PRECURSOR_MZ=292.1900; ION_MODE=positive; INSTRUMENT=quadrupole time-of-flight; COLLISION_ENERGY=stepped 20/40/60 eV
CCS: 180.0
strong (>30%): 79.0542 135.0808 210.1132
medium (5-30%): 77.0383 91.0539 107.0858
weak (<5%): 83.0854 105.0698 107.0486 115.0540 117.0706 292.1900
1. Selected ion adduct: [M+H]+
2. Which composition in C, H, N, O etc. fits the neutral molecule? C17H25NO3
3. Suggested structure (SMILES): O(C(=O)CNC(=O)C1C2C3CCC(C3)C12)C1CCCCC1
4. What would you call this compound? cyclohexyl 2-({tricyclo[3.2.1.0,2,4]octan-3-yl}formamido)acetate
